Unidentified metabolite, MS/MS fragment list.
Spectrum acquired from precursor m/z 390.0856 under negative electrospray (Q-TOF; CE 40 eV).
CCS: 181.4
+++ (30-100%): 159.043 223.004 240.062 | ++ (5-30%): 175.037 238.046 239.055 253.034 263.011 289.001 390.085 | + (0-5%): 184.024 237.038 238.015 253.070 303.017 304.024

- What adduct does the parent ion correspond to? [M-H]-
- Formula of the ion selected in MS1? C14H15F3N5O3S-
- Propose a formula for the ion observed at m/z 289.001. C9H4F3N4O2S-
- Based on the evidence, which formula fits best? C14H16F3N5O3S
- Propose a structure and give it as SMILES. Cc1cc(C(F)(F)F)ccc1S(=O)(=O)Nc1ncn(CC(=O)N(C)C)n1
- Exam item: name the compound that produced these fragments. N,N-dimethyl-2-{3-[2-methyl-4-(trifluoromethyl)benzenesulfonamido]-1H-1,2,4-triazol-1-yl}acetamide
